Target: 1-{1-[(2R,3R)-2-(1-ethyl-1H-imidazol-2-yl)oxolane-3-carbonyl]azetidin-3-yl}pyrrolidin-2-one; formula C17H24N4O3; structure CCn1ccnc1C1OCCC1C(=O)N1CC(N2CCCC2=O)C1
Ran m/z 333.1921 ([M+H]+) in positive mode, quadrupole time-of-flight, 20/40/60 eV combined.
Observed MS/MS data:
[97.0300 = 12 (C5H5O2+); 97.0772 = 7 (C5H9N2+); 124.0770 = 14 (C7H10NO+); 141.1033 = 7 (C7H13N2O+); 142.0876 = 25 (C7H12NO2+); 193.0982 = 28 (C10H13N2O2+); 237.1244 = 17 (C12H17N2O3+); 333.1922 = 100 (C17H25N4O3+)]
CCS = 175.1
